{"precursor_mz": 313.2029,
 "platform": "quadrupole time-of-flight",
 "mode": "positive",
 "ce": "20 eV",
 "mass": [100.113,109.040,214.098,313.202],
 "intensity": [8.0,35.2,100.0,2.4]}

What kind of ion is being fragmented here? [M+H]+. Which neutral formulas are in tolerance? C10H26ClFN8 (+1.0 ppm), C18H24N4O (+2.0 ppm), C8H25FN10S (-3.9 ppm), C11H29N4O4P (+9.6 ppm); 20 CHNOPSFCl formulas within 10 ppm. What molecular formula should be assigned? C18H24N4O. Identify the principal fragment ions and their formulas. 214.098 C12H12N3O+; 109.040 C5H5N2O+; 100.113 C6H14N+. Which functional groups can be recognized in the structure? amide, tertiary amine, benzene ring, piperidine, pyrazole. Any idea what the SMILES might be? CC1CCCCN1Cc1ccc(NC(=O)c2cnn(C)c2)cc1.
